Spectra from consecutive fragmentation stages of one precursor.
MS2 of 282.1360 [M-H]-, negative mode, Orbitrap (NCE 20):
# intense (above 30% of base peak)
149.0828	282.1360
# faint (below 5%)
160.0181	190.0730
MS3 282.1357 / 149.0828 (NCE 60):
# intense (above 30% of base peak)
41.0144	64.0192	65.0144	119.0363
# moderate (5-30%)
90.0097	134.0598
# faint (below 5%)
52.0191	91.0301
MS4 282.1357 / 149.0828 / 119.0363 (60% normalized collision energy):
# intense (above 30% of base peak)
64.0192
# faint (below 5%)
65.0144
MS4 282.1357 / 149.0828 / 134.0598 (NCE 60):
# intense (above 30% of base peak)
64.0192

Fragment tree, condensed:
C15H16N5O-, minus C8H7NO gives C7H9N4-, minus C2H6 gives C5H3N4-
C15H16N5O-, minus C8H7NO gives C7H9N4-, minus CH3 gives C6H6N4-
1. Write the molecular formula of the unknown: C15H17N5O
2. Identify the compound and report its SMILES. CCc1nn(C)c2n[nH]c(NC(=O)c3ccc(C)cc3)c12
